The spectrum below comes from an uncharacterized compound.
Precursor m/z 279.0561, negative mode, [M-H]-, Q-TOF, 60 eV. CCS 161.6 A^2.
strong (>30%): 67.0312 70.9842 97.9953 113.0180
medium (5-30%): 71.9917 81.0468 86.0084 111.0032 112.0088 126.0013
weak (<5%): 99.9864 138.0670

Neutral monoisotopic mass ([M-H]-): 279.0561 + 1.0073 = 280.0634 Da
Taking C11H12N4O3S from the 44 candidates at 10 ppm (+1.3 ppm error, RDBE 8).
Here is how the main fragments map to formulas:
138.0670 C6H8N3O-, loss of C5H3NO2S
126.0013 C5H4NOS-, loss of C6H7N3O2
113.0180 C4H5N2S-, loss of C7H6N2O3
111.0032 C4H3N2S-, loss of C7H8N2O3
86.0084 C3H4NS-, loss of C8H7N3O3
81.0468 C4H5N2-, loss of C7H6N2O3S
67.0312 C3H3N2-, loss of C8H8N2O3S
Fragment-to-structure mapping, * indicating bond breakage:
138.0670 *NC(=O)C(C)n1cccn1
126.0013 *Cc1nc(C(*)=O)cs1
113.0180 *NCc1nc(*)cs1
111.0032 *NCc1nc(*)cs1
It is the C11H12N4O3S compound drawn as CC(C(=O)NCc1nc(C(=O)O)cs1)n1cccn1.
